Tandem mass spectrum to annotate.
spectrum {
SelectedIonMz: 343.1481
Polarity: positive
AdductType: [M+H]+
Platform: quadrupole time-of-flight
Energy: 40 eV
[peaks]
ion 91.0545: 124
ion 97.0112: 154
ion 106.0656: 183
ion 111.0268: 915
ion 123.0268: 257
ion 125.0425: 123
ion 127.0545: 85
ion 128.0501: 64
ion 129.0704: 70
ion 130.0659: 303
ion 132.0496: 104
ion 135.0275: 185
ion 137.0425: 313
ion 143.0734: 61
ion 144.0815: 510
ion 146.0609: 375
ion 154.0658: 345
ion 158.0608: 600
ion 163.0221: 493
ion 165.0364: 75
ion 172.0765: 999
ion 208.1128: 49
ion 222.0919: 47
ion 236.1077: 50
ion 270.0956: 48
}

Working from [M+H]+: M = 343.1481 - 1.0073 = 342.1408 Da.
65 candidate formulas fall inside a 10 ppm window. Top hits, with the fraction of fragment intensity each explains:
C10H24FN6O2PS +1.5 ppm, 85%
C16H23FN2O3S -1.5 ppm, 90%
C19H22N2O2S +1.8 ppm, 98%
C14H23ClN6S +4.3 ppm, 92%
C12H19FN8OS +6.3 ppm, 98%
Result: C19H22N2O2S (+1.8 ppm, RDBE 10). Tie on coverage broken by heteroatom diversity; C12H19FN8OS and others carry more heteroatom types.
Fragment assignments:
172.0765 C11H10NO+, loss of C8H13NOS
163.0221 C9H7OS+, loss of C10H16N2O
158.0608 C10H8NO+, loss of C9H15NOS
144.0815 C10H10N+, loss of C9H13NO2S
111.0268 C6H7S+, loss of C13H16N2O2
Suggested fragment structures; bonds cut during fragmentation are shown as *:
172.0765 *Cc1cccc(NC(=O)C2CC2*)c1
163.0221 *C(=O)C1CC1c1ccc(C)s1
158.0608 *c1cccc(NC(=O)C2CC2*)c1
111.0268 *C(*)c1ccc(C)s1
This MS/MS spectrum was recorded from CC(=O)N(C)Cc1cccc(NC(=O)C2CC2c2ccc(C)s2)c1, which has the formula C19H22N2O2S.
